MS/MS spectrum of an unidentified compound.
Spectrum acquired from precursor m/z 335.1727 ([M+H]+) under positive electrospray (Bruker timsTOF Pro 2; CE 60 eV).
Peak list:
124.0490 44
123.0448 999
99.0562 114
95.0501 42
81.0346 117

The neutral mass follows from [M+H]+ as 335.1727 - 1.0073 = 334.1654 Da.
A 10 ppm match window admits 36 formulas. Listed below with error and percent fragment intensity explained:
C13H23FN4O5 +0.5 ppm, 100%
C14H27N2O5P -1.0 ppm, 100%
C16H22N4O4 +3.9 ppm, 100%
Candidate C16H22N4O4 preferred (+3.9 ppm, RDBE 8); candidates such as C13H23FN4O5 achieve the same coverage only with more heteroatom kinds.
Which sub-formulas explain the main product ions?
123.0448 C7H7O2+, loss of C9H16N4O2
99.0562 C4H7N2O+, loss of C12H16N2O3
95.0501 C6H7O+, loss of C10H16N4O3
81.0346 C5H5O+, loss of C11H18N4O3
Interpreted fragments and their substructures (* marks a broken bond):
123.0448 *C(=O)c1cc(C)oc1C
99.0562 *C1(NC(N)=O)CC1
95.0501 *c1cc(C)oc1C
Final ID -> Cc1cc(C(=O)N2CCN(C(=O)C3(NC(N)=O)CC3)CC2)c(C)o1 | C16H22N4O4
